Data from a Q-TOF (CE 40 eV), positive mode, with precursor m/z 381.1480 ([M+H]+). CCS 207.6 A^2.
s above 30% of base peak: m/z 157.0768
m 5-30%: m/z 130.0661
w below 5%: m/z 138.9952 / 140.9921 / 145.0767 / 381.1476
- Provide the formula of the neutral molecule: C21H21ClN4O
- Degree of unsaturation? 13
- Translate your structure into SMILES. c1cc(C(=O)N2CCN(Cc3ccc(-n4ccnc4)cc3)CC2)ccc1Cl
